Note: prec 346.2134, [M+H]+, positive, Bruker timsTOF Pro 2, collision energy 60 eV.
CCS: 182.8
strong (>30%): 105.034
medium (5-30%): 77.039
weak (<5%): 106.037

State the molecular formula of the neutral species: C19H27N3O3. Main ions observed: 105.034 C7H5O+; 77.039 C6H5+. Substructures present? amide; benzene ring; pyrrolidine. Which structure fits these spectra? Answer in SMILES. CN(CC(=O)N(CC)CC)C(=O)C1CCCN1C(=O)c1ccccc1.
